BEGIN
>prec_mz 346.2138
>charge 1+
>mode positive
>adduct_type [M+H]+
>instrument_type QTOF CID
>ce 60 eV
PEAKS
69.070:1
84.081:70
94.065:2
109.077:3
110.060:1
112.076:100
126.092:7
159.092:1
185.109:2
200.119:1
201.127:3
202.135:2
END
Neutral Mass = 345.2052
Precursor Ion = C19H28N3O3+
Diagnostic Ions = 84.081 = tetrahydropyridinium (piperidine type)
Formula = C19H27N3O3
Rdbe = 8
Groups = amide, benzene ring, piperidine
Smiles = CC(=O)N1CCCC(C(=O)Nc2cccc(NC(=O)C(C)(C)C)c2)C1
Name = 1-acetyl-N-[3-(2,2-dimethylpropanamido)phenyl]piperidine-3-carboxamide
